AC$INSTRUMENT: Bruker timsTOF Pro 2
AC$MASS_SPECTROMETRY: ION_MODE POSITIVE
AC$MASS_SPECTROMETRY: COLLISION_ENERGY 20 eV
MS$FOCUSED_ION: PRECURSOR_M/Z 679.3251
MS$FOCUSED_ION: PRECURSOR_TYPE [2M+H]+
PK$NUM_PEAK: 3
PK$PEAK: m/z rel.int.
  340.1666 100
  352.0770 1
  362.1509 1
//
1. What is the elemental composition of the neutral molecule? C19H21N3O3
2. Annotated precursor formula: C38H43N6O6+
3. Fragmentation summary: 340.1666 C19H22N3O3+
